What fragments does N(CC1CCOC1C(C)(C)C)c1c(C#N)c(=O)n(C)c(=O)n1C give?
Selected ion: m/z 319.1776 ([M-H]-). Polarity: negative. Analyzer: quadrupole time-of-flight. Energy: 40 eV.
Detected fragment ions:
205.1345 = 100;
319.1787 = 51 = C16H23N4O3-;
177.0418 = 31 = C7H5N4O2-;
64.0071 = 12;
79.0310 = 9;
192.0649 = 6;
179.0574 = 5 = C7H7N4O2-
Ion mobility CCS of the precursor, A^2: 180.8
